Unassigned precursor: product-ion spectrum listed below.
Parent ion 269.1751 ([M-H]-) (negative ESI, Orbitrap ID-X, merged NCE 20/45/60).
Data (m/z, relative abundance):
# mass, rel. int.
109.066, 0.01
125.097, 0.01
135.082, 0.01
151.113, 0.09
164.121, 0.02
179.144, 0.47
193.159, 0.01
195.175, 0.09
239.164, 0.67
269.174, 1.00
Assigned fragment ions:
239.164 C14H23O3-; 195.175 C13H23O-; 179.144 C12H19O-; 151.113 C10H15O-
Give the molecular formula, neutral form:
C15H26O4
Compound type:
Prenol lipids / Monoterpenoids
Deduced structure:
CC1CCC2C(C)(C)CC(C)(CO)C2(O)C1C(=O)O
